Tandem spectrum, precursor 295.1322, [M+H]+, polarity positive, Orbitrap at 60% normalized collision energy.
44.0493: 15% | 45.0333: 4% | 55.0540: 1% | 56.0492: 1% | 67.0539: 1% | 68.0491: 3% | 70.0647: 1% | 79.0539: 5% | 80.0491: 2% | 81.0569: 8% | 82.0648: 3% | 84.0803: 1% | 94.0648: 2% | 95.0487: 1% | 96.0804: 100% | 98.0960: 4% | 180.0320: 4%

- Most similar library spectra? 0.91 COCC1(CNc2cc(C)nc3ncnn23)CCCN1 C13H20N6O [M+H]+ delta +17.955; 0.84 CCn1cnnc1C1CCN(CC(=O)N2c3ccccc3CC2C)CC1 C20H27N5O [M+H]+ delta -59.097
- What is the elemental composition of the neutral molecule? C14H19ClN4O
- Structure, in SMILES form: COCC1(CNc2nc(C)c(C#N)cc2Cl)CCCN1
